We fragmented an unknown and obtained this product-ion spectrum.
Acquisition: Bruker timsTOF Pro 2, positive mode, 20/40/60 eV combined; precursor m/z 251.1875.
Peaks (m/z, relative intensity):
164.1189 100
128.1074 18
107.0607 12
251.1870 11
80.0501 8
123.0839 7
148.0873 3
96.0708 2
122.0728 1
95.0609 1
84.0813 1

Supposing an [M+H]+ ion, M works out to 251.1875 - 1.0073 = 250.1802 Da.
We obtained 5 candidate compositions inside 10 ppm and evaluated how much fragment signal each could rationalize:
C10H23FN4O2 -1.1 ppm, 84%
C11H27N2O2P -3.2 ppm, 81%
C13H22N4O +3.4 ppm, 95%
C12H27ClN2O -3.9 ppm, 68%
Given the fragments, C13H22N4O is the most plausible formula (+3.4 ppm; RDBE 5).
Given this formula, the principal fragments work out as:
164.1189 C9H14N3+, loss of morpholine (C4H9NO)
128.1074 C7H14NO+, loss of C6H9N3
107.0607 C6H7N2+, loss of C7H16N2O
80.0501 C5H6N+, loss of C8H17N3O
Answer: 3,6-dimethyl-N-[1-(morpholin-4-yl)propan-2-yl]pyrazin-2-amine; C13H22N4O; Cc1cnc(C)c(NC(C)CN2CCOCC2)n1
